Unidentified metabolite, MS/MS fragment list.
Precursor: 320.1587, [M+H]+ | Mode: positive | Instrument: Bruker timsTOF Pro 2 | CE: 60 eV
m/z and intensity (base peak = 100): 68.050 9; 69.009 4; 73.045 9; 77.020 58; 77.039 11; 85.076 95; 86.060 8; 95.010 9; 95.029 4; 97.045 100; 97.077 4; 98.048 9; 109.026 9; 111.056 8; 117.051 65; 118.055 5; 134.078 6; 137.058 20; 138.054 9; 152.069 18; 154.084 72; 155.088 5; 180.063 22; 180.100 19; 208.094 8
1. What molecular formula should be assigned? C14H20F3N3O2
2. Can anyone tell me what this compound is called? 3-(3-propyl-1,2,4-oxadiazol-5-yl)-1-[3-(trifluoromethyl)piperidin-1-yl]propan-1-one
3. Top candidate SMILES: CCCc1noc(CCC(=O)N2CCCC(C(F)(F)F)C2)n1
